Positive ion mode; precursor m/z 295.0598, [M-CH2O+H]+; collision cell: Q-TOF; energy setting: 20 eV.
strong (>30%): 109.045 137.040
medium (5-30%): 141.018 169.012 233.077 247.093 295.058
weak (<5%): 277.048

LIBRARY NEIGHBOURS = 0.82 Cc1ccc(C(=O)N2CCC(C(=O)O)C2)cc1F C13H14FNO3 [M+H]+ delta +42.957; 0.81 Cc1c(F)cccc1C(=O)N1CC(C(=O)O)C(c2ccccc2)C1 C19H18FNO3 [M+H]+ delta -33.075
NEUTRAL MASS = 324.0632
CANDIDATE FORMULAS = C16H14F2O3S (-0.3 ppm), C9H6F2N10O2 (-3.8 ppm), C9H11F3N6O2S (+4.5 ppm), C11H10ClFN8O (-5.9 ppm); 91 CHNOPSFCl formulas within 10 ppm
FORMULA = C16H14F2O3S
SMILES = O=S(Cc1ccccc1F)Cc1cc(F)cc2c1OCOC2
